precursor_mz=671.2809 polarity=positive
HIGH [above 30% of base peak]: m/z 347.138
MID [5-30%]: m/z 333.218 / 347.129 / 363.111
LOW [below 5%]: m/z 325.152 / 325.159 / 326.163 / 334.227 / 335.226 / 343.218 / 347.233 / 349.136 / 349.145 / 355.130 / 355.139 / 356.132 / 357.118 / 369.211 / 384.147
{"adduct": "[2M+Na]+", "formula": "C19H20N2O3", "instrument": "Bruker timsTOF Pro 2", "collision_energy": "20 eV", "ccs": "261.0"}
